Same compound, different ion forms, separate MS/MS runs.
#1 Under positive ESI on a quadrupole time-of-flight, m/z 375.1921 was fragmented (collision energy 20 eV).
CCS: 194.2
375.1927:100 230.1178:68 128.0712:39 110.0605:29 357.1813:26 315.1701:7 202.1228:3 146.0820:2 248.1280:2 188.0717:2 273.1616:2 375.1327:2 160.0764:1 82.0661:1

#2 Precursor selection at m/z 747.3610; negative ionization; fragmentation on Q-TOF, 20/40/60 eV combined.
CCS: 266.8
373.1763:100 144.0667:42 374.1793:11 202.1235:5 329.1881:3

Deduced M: 374.1848 from 375.1921 as [M+H]+; 374.1841 from 747.3610 as [2M-H]-.
Q: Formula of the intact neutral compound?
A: C20H26N2O5
Q: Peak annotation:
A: from the [2M-H]- precursor, 373.1763 C20H25N2O5-; 329.1881 C19H25N2O3-; 202.1235 C13H16NO-; 144.0667 C6H10NO3-
Q: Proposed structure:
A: c1(C(C)C)ccc(N2CCC(C(=O)N3CCOC(CC(=O)O)C3)C2=O)cc1
